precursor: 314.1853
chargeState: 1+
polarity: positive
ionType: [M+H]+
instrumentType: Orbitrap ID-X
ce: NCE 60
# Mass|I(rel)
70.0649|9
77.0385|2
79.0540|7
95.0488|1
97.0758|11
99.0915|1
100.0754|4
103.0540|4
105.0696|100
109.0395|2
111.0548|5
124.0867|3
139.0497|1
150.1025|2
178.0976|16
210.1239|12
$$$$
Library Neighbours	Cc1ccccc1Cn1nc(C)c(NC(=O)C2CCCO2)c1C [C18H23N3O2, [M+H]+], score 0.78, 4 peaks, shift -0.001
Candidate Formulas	C13H24ClN7 (-0.5 ppm), C15H27ClF3N (-1.2 ppm), C18H23N3O2 (-3.2 ppm), C11H28FN5S2 (+3.2 ppm); 13 CHNOPSFCl formulas within 5 ppm
Formula	C18H23N3O2
Precursor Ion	C18H24N3O2+
Fragments	210.1239 C10H16N3O2+, 178.0976 C9H12N3O+, 105.0696 C8H9+
Groups	methoxy; benzene ring; pyrrolidine; pyrimidine
Smiles	c1cccc(C)c1Cn1c(N2CCCC2)nc(COC)cc1=O
